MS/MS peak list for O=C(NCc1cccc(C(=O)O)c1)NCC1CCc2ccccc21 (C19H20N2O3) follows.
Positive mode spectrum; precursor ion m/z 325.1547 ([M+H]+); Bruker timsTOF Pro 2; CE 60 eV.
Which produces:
w [<5%]: [103.055 106.066 119.049 127.055 160.040]
m [5-30%]: [77.039 79.055 89.039 107.049 115.055 116.062 128.062 129.070 135.044]
s [>30%]: [91.055 131.086]
